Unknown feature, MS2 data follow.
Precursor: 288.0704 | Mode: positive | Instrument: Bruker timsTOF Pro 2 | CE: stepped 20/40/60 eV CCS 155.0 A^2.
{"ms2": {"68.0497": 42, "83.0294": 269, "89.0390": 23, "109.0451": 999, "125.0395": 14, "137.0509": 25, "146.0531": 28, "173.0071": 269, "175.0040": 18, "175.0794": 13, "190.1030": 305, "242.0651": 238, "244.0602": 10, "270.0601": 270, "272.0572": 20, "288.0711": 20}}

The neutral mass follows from [M+H]+ as 288.0704 - 1.0073 = 287.0631 Da.
37 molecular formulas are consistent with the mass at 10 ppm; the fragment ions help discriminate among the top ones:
C12H14FNO4S +1.3 ppm, 98%
C10H11F2N5OS -7.4 ppm, 89%
C12H15ClFN3S -9.8 ppm, 88%
C10H13F4NO2S +9.8 ppm, 88%
The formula C12H14FNO4S best accounts for the observed fragments, at +1.3 ppm and RDBE 6.
The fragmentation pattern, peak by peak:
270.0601 C12H13FNO3S+, loss of water (H2O)
242.0651 C11H13FNO2S+, loss of formic acid (or H2O + CO) (CH2O2)
173.0071 C7H6FO2S+, loss of C5H9NO2
109.0451 C7H6F+, loss of C5H9NO4S; fluorobenzyl
68.0497 C4H6N+, loss of C8H9FO4S
Fragment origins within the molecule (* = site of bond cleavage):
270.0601 *C(=O)C1CCN(S(=O)(=O)c2ccc(F)cc2C)C1
242.0651 *C1CCN(S(=O)(=O)c2ccc(F)cc2C)C1
173.0071 *S(=O)(=O)c1ccc(F)cc1C
109.0451 *c1ccc(F)cc1C
Final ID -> Cc1cc(F)ccc1S(=O)(=O)N1CCC(C(=O)O)C1 | C12H14FNO4S
Configuration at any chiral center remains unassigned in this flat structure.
